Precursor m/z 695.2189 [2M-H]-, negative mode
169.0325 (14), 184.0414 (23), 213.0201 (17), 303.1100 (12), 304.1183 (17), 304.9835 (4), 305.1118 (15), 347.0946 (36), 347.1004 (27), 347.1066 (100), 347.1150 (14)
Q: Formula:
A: C17H20N2O4S
Q: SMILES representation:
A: OC(=O)c1cc(C)c(C)c(S(=O)(=O)NCc2ncccc2CC)c1
Q: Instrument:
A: Bruker timsTOF Pro 2
Q: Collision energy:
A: 40 eV
Q: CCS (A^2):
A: 252.8
